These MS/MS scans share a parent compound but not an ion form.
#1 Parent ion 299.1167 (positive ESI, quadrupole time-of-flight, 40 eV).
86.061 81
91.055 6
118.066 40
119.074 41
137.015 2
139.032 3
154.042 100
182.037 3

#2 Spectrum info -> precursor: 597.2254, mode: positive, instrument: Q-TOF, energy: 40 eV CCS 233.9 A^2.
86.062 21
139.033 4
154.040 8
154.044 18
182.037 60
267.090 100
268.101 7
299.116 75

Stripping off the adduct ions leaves 298.1094 from 299.1167 as [M+H]+, 298.1091 from 597.2254 as [2M+H]+.
Formula	C14H19ClN2O3
Fragments	from the [2M+H]+ precursor, 299.116 C14H20ClN2O3+; 267.090 C13H16ClN2O2+; 182.037 C9H9ClNO+; 139.033 C8H8Cl+; 86.062 C4H8NO+
Smiles	COC(CNC(=O)C1COCCN1)c1ccccc1Cl
Name	N-[2-(2-chlorophenyl)-2-methoxyethyl]morpholine-3-carboxamide
